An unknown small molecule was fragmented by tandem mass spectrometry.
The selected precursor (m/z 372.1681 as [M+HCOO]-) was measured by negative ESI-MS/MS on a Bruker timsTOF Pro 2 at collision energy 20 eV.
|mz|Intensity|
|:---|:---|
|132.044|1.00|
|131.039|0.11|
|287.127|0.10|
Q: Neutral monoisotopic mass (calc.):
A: 327.1695
Q: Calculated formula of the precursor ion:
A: C18H22N5O4-
Q: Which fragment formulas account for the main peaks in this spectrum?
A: 132.044 C8H6NO-
Q: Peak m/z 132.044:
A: C8H6NO-
Q: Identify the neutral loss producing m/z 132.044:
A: C10H16N4O3
Q: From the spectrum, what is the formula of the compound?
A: C17H21N5O2
Q: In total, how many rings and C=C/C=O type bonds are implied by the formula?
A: 10
Q: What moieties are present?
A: nitrile, urea, benzene ring, pyrazole
Q: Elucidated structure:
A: CC(NC(=O)NCCOc1ccc(CC#N)cc1)c1cnn(C)c1
Q: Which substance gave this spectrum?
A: 1-{2-[4-(cyanomethyl)phenoxy]ethyl}-3-[1-(1-methyl-1H-pyrazol-4-yl)ethyl]urea
